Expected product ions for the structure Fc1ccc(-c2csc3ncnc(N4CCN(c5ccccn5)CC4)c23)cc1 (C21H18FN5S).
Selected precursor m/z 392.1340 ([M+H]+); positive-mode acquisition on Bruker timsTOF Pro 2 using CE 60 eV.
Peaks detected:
274.0643 / 8
272.0655 / 100
245.0542 / 14
229.0234 / 56
209.0176 / 6
204.0280 / 7
202.0136 / 18
185.0516 / 20
165.0460 / 5
158.0404 / 28
147.0921 / 43
132.0680 / 12
121.0762 / 46
119.0612 / 8
94.0651 / 7
78.0338 / 45
CCS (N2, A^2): 189.1
